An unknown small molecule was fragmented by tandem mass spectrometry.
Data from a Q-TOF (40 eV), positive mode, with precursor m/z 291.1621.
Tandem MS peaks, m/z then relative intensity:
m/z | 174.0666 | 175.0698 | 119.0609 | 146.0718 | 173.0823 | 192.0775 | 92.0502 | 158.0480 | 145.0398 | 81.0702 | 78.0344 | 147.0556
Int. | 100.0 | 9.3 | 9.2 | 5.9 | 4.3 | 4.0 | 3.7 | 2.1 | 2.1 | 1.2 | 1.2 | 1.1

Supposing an [M+H]+ ion, M works out to 291.1621 - 1.0073 = 290.1548 Da.
Formula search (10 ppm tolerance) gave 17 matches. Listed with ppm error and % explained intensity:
C15H19FN4O +1.8 ppm, 91%
C13H24FN2O2P -3.9 ppm, 87%
C8H16F2N10 +7.2 ppm, 85%
Given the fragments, C15H19FN4O is the most plausible formula (+1.8 ppm; RDBE 8).
Diagnostic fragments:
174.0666 C9H8N3O+, loss of C6H12FN
173.0823 C9H9N4+, loss of C6H11FO
146.0718 C8H8N3+, loss of C7H12FNO
119.0609 C7H7N2+, loss of C8H13FN2O
Our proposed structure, n12cc(CN)ccc1nc(C(=O)NC1CCCCC1F)c2, matches the formula C15H19FN4O.
